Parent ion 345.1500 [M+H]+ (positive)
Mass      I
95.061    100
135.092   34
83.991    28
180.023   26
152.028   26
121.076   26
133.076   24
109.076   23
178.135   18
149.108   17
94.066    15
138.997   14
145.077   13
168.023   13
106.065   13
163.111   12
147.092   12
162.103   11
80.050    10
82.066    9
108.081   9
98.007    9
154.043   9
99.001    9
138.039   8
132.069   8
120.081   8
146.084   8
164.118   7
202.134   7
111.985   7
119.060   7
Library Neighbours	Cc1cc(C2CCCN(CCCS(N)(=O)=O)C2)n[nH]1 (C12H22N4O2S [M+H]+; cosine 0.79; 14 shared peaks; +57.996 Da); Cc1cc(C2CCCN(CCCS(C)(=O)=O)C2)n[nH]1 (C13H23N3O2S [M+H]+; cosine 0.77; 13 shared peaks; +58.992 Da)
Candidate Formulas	C8H22ClFN10S (+1.5 ppm), C16H20N6OS (+2.3 ppm), C14H30FO2PS2 (+5.3 ppm), C10H23Cl2FN8 (+5.9 ppm), C13H26FO7P (+7.9 ppm); 67 CHNOPSFCl formulas within 10 ppm
Formula	C16H20N6OS
Groups	tertiary amine; piperidine; pyrazole; pyrimidine
Smiles	Cc1cc(C2CCCN(Cc3cc(=O)n4nc(C)sc4n3)C2)n[nH]1
Instrument	Bruker timsTOF Pro 2
Collision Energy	60 eV
Ccs	183.6
